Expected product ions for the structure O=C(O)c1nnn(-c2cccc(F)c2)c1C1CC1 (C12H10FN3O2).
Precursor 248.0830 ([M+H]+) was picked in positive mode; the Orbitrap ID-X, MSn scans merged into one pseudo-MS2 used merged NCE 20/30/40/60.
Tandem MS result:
≤ 5 %: 115.0542,126.0463,120.0369,122.0400,65.0385. 5–30 %: 113.0397,146.0525,154.0650,123.0352,248.0826 [C12H11FN3O2+],95.0291 [C6H4F+],145.0647,146.0401,173.0637,172.0557,155.0603. > 30 %: 162.0713,174.0713,147.0604,75.0228 [C6H3+].
